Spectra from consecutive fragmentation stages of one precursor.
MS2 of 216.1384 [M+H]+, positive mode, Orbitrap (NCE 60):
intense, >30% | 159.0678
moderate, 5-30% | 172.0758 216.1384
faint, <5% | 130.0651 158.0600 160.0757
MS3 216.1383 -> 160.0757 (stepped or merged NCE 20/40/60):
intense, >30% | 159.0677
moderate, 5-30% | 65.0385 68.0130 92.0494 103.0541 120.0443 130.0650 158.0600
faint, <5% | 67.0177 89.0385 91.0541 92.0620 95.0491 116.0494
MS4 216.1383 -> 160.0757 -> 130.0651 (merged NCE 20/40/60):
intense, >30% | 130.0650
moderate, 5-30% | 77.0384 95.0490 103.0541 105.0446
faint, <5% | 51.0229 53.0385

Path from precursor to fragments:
C14H18NO+ -(C4H8)-> C10H10NO+ -(CH2O)-> C9H8N+
FORMULA: C14H17NO
SMILES: CCCCCc1cc(=O)c2ccccc2[nH]1
NAME: 2-Pentyl-1H-quinolin-4-one
